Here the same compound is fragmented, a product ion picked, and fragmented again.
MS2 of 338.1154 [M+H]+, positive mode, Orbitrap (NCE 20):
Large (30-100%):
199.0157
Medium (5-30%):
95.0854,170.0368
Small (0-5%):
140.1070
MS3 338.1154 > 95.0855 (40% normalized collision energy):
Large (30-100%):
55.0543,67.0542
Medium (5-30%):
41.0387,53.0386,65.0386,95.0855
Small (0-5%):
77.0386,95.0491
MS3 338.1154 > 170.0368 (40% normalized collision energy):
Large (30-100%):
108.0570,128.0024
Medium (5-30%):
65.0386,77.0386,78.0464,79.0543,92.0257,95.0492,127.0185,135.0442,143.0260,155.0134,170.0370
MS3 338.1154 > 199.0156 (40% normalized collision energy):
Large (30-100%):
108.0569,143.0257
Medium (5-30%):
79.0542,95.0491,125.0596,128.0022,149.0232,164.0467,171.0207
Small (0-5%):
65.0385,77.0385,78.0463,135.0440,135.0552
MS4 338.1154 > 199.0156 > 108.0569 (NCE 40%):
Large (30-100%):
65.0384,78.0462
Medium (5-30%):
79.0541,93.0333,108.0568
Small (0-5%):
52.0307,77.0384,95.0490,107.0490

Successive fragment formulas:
C17H21ClNO4+ -(C10H10ClNO4)-> C7H11+
C17H21ClNO4+ -(C9H12O3)-> C8H9ClNO+
C17H21ClNO4+ -(C8H13NO)-> C9H8ClO3+ -(C2ClO2)-> C7H8O+
FORMULA: C17H20ClNO4
SMILES: C(=O)(CC1=CCCCC1)NC(C(=O)O)c1ccc(OC)c(Cl)c1
